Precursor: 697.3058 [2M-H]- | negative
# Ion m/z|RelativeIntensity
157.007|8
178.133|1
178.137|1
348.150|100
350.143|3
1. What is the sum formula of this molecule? C16H23N5O2S
2. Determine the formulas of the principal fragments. 157.007 C5H5N2O2S-
3. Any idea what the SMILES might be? c1ccncc1S(=O)(=O)N1CCC(Cc2n[nH]c(C(C)C)n2)CC1
4. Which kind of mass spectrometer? Bruker timsTOF Pro 2
5. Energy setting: 40 eV
6. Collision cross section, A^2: 265.0
